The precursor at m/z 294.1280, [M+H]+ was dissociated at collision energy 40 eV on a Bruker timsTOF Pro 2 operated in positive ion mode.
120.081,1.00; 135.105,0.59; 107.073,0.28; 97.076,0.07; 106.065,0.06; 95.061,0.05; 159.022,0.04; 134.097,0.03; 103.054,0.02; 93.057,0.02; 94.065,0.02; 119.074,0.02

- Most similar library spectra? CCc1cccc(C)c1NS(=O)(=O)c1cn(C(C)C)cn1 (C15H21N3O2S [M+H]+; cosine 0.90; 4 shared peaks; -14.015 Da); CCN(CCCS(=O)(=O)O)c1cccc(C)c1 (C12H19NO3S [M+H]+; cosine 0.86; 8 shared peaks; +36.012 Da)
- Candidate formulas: C9H14F3N7O (-1.6 ppm), C13H24ClNO2S (-3.1 ppm), C14H19N3O2S (+3.2 ppm), C12H21FNO4P (+5.1 ppm), C7H19F3N5O2P (-7.2 ppm); 28 CHNOPSFCl formulas within 10 ppm
- Empirical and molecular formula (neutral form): C14H19N3O2S
- Identify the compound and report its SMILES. Cc1nc(S(=O)(=O)Nc2cccc(C(C)C)c2)cn1C
